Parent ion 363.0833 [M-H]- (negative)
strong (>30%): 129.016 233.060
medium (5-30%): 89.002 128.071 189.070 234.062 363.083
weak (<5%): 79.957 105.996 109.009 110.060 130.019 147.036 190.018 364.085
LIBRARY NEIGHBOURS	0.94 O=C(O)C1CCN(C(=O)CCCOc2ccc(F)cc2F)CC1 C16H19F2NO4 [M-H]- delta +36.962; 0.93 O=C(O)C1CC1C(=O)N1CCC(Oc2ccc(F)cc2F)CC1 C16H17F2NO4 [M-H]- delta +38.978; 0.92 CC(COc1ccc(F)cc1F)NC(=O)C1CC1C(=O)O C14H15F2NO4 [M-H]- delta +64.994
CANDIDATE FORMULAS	C14H18F2N2O5S (+0.3 ppm), C19H19Cl2FN2 (-1.0 ppm), C15H20ClF2N2O2P (-3.6 ppm), C14H21O9P (-4.8 ppm), C10H22FN2O7PS (+10.0 ppm); 137 CHNOPSFCl formulas within 10 ppm
FORMULA	C14H18F2N2O5S
FRAGMENTS	233.060 C8H13N2O4S-; 129.016 C6H3F2O-; 128.071 C6H10NO2-
SMILES	O=C(O)C1CCN(S(=O)(=O)NCCOc2ccc(F)cc2F)CC1
INSTRUMENT	Bruker timsTOF Pro 2
COLLISION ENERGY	stepped 20/40/60 eV
CCS	184.9
